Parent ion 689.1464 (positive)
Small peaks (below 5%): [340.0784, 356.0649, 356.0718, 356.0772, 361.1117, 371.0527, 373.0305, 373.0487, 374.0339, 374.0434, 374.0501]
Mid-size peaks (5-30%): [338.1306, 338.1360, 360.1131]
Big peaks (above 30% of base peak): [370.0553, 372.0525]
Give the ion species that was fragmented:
[2M+Na]+
Which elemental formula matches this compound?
C15H15N3O4S
Compute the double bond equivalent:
10
Which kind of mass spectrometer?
Bruker timsTOF Pro 2
CE:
20 eV
Collision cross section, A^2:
248.1
